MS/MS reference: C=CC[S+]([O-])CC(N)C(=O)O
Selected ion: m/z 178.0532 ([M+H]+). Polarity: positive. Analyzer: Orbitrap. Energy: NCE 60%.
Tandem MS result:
m/z & intensità & assegnazione \\
88.0392 & 6 & C3H6NO2+ \\
75.0313 & 13 & C2H5NO2+ \\
74.0235 & 25 & C2H4NO2+ \\
74.0058 & 11 & C2H4NS+ \\
57.0208 & 9 & C2H3NO+ \\
44.9793 & 5 & CHS+ \\
43.0416 & 7 & C2H5N+ \\
42.0338 & 100 & C2H4N+ \\
